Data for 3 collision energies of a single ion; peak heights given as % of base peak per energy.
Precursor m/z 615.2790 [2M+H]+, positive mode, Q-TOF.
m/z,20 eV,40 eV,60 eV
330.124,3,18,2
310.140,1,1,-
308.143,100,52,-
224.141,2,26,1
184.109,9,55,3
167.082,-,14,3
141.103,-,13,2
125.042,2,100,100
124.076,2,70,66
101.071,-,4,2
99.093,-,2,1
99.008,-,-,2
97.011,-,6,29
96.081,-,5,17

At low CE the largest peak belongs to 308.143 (C15H22N3O2S+); by high CE, 125.042 (C7H9S+) is largest.
- Which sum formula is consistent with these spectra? C15H21N3O2S
- SMILES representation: CCC(NC(=O)NC1CC(=O)N(C2CC2)C1)c1cccs1
